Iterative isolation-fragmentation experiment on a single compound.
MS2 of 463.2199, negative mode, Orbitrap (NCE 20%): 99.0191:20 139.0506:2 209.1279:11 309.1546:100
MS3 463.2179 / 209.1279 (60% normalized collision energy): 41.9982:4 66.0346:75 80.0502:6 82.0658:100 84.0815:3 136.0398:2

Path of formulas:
C22H31N4O7-, minus C11H14N2O5 gives C11H17N2O2-
What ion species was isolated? [M+HCOO]-
Which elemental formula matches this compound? C21H30N4O5
Inferred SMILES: c1cccc(COC(=O)N2CCCC2C(=O)NC(CC(C)C)C(=O)NCC(N)=O)c1
Compound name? Z-Pro-leu-gly-NH2
